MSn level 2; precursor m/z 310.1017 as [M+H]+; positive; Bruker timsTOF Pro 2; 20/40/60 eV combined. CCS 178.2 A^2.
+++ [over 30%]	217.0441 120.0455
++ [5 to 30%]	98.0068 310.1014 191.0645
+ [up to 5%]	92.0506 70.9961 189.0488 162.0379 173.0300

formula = C17H15N3OS
smiles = O=C(Nc1ccccc1)c1ccc(NCc2cscn2)cc1
